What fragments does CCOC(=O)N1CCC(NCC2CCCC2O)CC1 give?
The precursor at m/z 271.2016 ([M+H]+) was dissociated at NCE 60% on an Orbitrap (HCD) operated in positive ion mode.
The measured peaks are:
Tall [over 30%]: m/z 84.0804 [C5H10N+]; 56.0492 [C3H6N+]
Medium [5 to 30%]: m/z 128.0702 [C6H10NO2+]; 55.0540 [C4H7+]; 81.0695 [C6H9+]; 70.0648 [C4H8N+]; 67.0539 [C5H7+]
Short [up to 5%]: m/z 82.0648 [C5H8N+]
